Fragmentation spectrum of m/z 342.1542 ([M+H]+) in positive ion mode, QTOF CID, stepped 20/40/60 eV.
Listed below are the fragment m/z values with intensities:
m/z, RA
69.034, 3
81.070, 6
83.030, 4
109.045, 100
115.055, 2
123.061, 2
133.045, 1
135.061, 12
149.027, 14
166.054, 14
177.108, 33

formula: C17H24FNO3S
smiles: CC(CS(C)(=O)=O)C(=O)NC(c1ccccc1F)C1CCCC1
